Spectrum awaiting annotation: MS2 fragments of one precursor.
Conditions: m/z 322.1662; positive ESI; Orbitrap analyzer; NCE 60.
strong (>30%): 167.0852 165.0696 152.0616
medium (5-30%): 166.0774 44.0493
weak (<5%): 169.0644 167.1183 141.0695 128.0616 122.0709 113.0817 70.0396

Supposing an [M+H]+ ion, M works out to 322.1662 - 1.0073 = 321.1589 Da.
Note: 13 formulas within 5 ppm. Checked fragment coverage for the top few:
C18H19N5O -0.1 ppm, 100%
C10H21ClFN9 -1.0 ppm, 57%
C15H20FN5O2 -3.7 ppm, 82%
Going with C18H19N5O here - most fragments fit it, -0.1 ppm off, RDBE 12.
Peak-by-peak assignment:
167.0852 C13H11+, loss of C5H9N5O
166.0774 C13H10+, loss of C5H10N5O
165.0696 C13H9+, loss of C5H11N5O
44.0493 C2H6N+, loss of C16H14N4O
Bond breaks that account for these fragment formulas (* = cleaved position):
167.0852 *C(c1ccccc1)c1ccccc1
166.0774 *C(c1ccccc1)c1ccccc1
165.0696 *C(c1ccccc1)c1ccccc1
What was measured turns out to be O=C(NCCn1nccn1)NC(c1ccccc1)c1ccccc1, i.e. C18H19N5O.
